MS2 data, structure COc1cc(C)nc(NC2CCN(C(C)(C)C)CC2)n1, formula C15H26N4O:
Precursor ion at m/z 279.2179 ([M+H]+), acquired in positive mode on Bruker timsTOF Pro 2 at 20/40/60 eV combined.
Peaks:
Weak [0-5%]: 123.056 [C6H7N2O+] | Medium [5-30%]: 84.045, 84.081 [C5H10N+], 140.144 [C9H18N+], 206.129 [C11H16N3O+] | Strong [30-100%]: 140.083 [C6H10N3O+], 223.156 [C11H19N4O+], 279.219 [C15H27N4O+]
CCS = 162.5
